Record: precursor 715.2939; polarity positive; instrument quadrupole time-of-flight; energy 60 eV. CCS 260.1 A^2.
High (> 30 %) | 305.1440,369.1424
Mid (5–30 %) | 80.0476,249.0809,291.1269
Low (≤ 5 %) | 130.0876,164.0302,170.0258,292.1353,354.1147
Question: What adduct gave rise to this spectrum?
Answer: [2M+Na]+
Question: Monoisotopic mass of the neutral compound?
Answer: 346.1527
Question: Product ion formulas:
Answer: 249.0809 C11H12F2N2NaO+, 80.0476 C3H7NNa+
Question: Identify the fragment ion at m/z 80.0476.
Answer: C3H7NNa+
Question: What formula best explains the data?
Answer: C16H24F2N2O2S
Question: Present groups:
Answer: urea; benzene ring; aryl fluoride
Question: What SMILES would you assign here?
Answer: CC(CS(C)=O)NC(=O)NC(c1ccc(F)cc1F)C(C)(C)C
